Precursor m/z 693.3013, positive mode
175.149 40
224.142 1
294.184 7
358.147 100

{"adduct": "[2M+Na]+", "neutral_mass": "335.1555", "formula": "C18H25NO3S", "smiles": "Cc1cc(CS(=O)(=O)Cc2c(C)cc(C(C)(C)C)cc2C)no1", "instrument": "Bruker timsTOF Pro 2", "collision_energy": "20/40/60 eV combined", "ccs": "262.1"}
